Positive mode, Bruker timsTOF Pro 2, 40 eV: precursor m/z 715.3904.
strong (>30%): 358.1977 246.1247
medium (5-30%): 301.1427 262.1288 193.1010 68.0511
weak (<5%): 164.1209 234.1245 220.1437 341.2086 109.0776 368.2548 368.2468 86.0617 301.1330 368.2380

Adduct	[2M+H]+
Neutral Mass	357.1913
Formula	C17H23N7O2
Smiles	Cc1c(C2C(C(=O)NCc3cnnn3C)CC(=O)N2C2CC2)cnn1C
